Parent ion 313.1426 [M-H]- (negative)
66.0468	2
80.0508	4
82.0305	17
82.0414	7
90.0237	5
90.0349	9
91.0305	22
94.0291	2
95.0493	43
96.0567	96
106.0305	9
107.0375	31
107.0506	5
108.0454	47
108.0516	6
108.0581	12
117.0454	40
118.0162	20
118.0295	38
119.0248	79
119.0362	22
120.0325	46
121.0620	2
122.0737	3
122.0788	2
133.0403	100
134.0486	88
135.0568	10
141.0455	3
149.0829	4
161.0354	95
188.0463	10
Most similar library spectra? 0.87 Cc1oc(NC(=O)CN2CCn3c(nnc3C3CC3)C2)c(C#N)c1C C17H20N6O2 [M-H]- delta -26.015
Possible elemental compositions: C15H18N6O2 (+2.4 ppm), C10H19ClN10 (+5.1 ppm), C14H28ClFO2S (+5.2 ppm), C16H23FO5 (-9.8 ppm); 41 CHNOPSFCl formulas within 10 ppm
Identify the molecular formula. C15H18N6O2
Functional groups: amide, tertiary amine, nitrile, furan
Please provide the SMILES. o1c(C)c(C)c(C#N)c1NC(=O)CN1CCn2c(C)nnc2C1
Give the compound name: N-(3-cyano-4,5-dimethylfuran-2-yl)-2-{3-methyl-5H,6H,7H,8H-[1,2,4]triazolo[4,3-a]pyrazin-7-yl}acetamide
Instrument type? Bruker timsTOF Pro 2
Which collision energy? 60 eV
Collision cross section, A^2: 182.6
